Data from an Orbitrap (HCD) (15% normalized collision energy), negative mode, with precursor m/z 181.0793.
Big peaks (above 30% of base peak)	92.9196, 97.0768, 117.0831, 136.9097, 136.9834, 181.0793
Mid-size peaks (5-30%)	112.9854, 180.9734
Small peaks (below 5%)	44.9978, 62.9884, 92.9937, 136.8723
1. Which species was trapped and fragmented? [M-H]-
2. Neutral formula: C6H12F2N2O2
